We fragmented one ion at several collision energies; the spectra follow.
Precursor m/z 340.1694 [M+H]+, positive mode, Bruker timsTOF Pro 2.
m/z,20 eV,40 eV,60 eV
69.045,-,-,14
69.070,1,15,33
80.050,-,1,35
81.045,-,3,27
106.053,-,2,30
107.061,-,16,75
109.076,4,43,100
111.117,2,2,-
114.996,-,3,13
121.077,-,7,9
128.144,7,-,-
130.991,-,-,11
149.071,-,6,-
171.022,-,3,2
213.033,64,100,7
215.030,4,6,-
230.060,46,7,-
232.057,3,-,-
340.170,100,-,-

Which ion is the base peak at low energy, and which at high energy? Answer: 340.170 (C16H26N3O3S+) and 109.076 (C6H9N2+), respectively.
Annotate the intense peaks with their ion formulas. 130.991 C3H3N2O2S+; 114.996 C3H3N2OS+; 109.076 C6H9N2+; 107.061 C6H7N2+; 106.053 C6H6N2+; 81.045 C4H5N2+; 80.050 C5H6N+; 69.070 C5H9+. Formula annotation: C16H25N3O3S. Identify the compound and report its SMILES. O=C(CS(=O)(=O)c1nccn1C1CC1)NC1CCCCCCC1.
